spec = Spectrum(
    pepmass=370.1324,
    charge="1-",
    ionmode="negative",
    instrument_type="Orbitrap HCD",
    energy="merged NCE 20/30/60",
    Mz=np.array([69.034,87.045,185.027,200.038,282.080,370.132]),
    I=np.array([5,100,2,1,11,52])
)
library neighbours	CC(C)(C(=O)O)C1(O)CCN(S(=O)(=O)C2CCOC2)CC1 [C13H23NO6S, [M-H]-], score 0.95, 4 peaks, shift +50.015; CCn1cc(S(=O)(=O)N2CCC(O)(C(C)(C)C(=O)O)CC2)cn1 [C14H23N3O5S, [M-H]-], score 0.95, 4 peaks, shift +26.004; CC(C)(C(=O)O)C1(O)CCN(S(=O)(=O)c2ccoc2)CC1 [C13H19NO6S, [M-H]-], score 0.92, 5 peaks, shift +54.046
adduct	[M-H]-
neutral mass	371.1403
formula	C17H25NO6S
fragments	282.080 C13H16NO4S-, 87.045 C4H7O2-, 69.034 C4H5O-
smiles	c1ccc(S(=O)(=O)N2CCC(O)(C(C)(C)C(=O)O)CC2)cc1COC
name	2-{4-hydroxy-1-[3-(methoxymethyl)benzenesulfonyl]piperidin-4-yl}-2-methylpropanoic acid
